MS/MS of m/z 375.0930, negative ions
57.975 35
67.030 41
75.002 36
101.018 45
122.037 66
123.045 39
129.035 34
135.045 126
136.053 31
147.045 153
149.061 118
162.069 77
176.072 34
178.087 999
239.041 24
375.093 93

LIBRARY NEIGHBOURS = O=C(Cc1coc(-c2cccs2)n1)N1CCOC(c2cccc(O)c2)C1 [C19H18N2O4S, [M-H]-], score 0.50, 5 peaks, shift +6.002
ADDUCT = [M-H]-
FORMULA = C19H21ClN2O2S
RDBE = 10
GROUPS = phenol, benzene ring, aryl chloride
NAME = TO0A0464
SMILES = c1c(O)c(O)cc2c1CCCN(C(=S)NCCc1ccc(Cl)cc1)C2
INSTRUMENT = Orbitrap ID-X, MSn scans merged into one pseudo-MS2
COLLISION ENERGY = merged NCE 20/30/40/60
